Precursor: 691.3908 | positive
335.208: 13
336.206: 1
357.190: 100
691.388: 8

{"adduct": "[2M+Na]+", "formula": "C17H26N4O3", "fragments": "357.190 C17H26N4NaO3+", "instrument": "Bruker timsTOF Pro 2", "collision_energy": "20 eV", "ccs": "248.9"}
